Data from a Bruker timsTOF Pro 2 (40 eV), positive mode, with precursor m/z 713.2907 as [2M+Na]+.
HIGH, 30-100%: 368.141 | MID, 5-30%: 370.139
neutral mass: 345.1511
formula: C18H23N3O2S
